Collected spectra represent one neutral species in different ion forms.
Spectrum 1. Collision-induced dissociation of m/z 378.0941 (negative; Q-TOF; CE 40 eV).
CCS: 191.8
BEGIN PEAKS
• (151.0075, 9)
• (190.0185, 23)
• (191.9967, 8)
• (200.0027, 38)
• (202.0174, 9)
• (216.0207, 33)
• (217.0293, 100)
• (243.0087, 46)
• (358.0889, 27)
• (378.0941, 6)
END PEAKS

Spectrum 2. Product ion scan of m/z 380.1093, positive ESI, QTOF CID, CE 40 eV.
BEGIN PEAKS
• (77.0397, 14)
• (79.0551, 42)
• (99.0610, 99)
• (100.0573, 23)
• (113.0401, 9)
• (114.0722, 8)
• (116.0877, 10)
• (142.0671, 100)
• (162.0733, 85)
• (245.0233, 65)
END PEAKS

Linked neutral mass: 379.1014 from 378.0941 as [M-H]-; 379.1020 from 380.1093 as [M+H]+
formula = C17H16ClF2N5O
fragments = from the [M-H]- precursor, 358.0889 C17H14ClFN5O-, 243.0087 C11H4ClN4O-, 202.0174 C10H5ClN3-, 200.0027 C10H3ClN3-
smiles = N#Cc1cc(Cl)ccc1-n1ccc(NC(=O)N2CCCC(F)(F)CC2)n1
